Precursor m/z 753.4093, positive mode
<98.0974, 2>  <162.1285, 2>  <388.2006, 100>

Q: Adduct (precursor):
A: [2M+Na]+
Q: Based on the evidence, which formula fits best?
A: C22H27N3O2
Q: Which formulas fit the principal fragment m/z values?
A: 388.2006 C22H27N3NaO2+
Q: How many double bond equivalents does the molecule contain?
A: 11
Q: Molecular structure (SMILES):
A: c1ccn(C)c1C1CCCCCN1C(=O)Cc1c[nH]c2ccc(OC)cc12
Q: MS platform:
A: Bruker timsTOF Pro 2
Q: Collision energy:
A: 60 eV
Q: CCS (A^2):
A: 267.5
